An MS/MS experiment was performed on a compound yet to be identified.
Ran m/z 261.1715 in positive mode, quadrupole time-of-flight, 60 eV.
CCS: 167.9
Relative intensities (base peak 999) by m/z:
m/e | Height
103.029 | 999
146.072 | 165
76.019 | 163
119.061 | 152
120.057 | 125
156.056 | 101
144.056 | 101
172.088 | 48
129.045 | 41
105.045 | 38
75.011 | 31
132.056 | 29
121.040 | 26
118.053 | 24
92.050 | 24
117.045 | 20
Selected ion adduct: [M+H]+
Monoisotopic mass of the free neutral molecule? 260.1637
Which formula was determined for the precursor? C14H21N4O+
Assigned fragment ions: 146.072 C8H8N3+; 103.029 C6H3N2+; 76.019 C5H2N+
Fragment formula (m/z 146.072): C8H8N3+
To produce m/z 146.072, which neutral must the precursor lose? C6H13NO
Which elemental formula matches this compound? C14H20N4O
Degrees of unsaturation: 7
Key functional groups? alcohol; tertiary amine; aniline nitrogen; nitrile; pyridine; piperazine
In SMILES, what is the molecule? CCC(CO)N1CCN(c2ccc(C#N)cn2)CC1
